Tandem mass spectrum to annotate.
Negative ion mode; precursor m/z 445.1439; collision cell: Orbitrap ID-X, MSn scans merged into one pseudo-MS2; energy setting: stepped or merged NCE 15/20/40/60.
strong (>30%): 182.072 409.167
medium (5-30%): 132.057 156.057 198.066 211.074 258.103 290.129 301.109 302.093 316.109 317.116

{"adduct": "[M+Cl]-", "neutral_mass": "410.1743", "precursor_ion": "C25H22ClN4O2-", "fragments": "409.167 C25H21N4O2-, 302.093 C18H12N3O2-, 301.109 C18H13N4O-, 258.103 C17H12N3-, 182.072 C11H8N3-", "formula": "C25H22N4O2", "rdbe": "17", "smiles": "COc1ccccc1C1C(C(=O)Nc2ccccc2)=C(C)Nc2nc3ccccc3n21"}
